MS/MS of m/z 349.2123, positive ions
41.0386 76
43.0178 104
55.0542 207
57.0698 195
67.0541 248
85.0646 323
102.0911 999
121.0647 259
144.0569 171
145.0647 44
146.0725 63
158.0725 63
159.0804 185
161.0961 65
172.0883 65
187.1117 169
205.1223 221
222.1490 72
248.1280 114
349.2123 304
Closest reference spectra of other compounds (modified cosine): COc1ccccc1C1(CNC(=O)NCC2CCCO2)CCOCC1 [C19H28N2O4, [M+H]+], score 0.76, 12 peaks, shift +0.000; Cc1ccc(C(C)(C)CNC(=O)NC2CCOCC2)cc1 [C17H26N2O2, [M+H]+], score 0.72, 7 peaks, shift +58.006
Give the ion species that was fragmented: [M+H]+
Neutral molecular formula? C19H28N2O4
Canonical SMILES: COc1ccc(C2(CNC(=O)NC3CCOCC3)CCOCC2)cc1
Instrument: Orbitrap ID-X, MSn scans merged into one pseudo-MS2
CE: NCE 15/20/40/60 merged
